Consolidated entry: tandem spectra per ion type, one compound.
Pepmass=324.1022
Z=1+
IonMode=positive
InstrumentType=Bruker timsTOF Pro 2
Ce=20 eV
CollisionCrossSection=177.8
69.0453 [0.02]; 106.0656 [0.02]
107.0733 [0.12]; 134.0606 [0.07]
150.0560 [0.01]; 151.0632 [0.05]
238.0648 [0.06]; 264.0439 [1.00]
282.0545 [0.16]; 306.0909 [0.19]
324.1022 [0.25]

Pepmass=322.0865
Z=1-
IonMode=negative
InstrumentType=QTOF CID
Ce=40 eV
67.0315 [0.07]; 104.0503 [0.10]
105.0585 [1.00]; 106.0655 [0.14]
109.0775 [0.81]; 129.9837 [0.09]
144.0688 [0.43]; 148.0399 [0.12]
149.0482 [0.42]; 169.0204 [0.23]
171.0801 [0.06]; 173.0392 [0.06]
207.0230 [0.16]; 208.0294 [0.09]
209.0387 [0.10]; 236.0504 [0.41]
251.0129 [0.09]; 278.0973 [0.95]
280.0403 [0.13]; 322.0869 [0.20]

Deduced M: 323.0949 from 324.1022 as [M+H]+, 323.0938 from 322.0865 as [M-H]-.
{"formula": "C14H17N3O4S", "fragments": "from the [M+H]+ precursor, 306.0909 C14H16N3O3S+; 282.0545 C11H12N3O4S+; 264.0439 C11H10N3O3S+; 134.0606 C8H8NO+; 107.0733 C7H9N+", "smiles": "Cc1cc(NS(=O)(=O)c2cnn(C(C)C)c2)ccc1C(=O)O"}
